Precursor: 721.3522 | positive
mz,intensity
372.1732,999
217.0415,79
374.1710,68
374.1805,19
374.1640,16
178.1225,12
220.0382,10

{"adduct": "[2M+Na]+", "formula": "C18H27N3O2S", "rdbe": "7", "smiles": "C(=O)(NC(C)c1csc(C2CC2)n1)NC1C2CCCOC2C1(C)C", "instrument": "Bruker timsTOF Pro 2", "collision_energy": "60 eV", "ccs": "268.4"}
